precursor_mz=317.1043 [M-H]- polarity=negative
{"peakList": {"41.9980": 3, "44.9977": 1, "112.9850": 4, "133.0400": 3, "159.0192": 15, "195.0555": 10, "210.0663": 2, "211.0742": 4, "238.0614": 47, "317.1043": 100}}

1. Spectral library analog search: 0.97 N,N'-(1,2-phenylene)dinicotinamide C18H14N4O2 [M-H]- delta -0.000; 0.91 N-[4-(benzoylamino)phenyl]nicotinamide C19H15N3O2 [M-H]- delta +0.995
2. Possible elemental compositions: C18H14N4O2 (-0.3 ppm), C8H20F2N6OS2 (+2.4 ppm), C12H20Cl2N6 (-3.4 ppm); 32 CHNOPSFCl formulas within 5 ppm
3. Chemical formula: C18H14N4O2
4. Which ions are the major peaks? 238.0614 C13H8N3O2-; 211.0742 C12H9N3O-; 195.0555 C12H7N2O-; 159.0192 C8H3N2O2-; 41.9980 CNO-
5. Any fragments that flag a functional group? 41.9980 = cyanate
6. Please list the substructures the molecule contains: amide; benzene ring; pyridine
7. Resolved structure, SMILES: O=C(Nc1ccccc1NC(=O)c1ccncc1)c1ccncc1
8. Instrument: Orbitrap ID-X
9. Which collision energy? merged NCE 20/45/60
